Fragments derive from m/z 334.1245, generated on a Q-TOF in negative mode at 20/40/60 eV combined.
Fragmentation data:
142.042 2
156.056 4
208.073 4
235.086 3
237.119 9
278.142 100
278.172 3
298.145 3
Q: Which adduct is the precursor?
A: [M+Cl]-
Q: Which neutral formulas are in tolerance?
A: C16H18FN5 (+1.6 ppm), C13H19F2N5O (-2.2 ppm), C13H24F3NOS (+6.8 ppm), C13H22FN5S (-9.7 ppm), C18H21NO3 (+9.9 ppm); 24 CHNOPSFCl formulas within 10 ppm
Q: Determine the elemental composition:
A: C16H18FN5
Q: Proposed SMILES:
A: Cc1nc(C2CCCCN2Cc2ccc(C#N)cc2F)n[nH]1
Q: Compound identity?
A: 3-fluoro-4-{[2-(5-methyl-1H-1,2,4-triazol-3-yl)piperidin-1-yl]methyl}benzonitrile
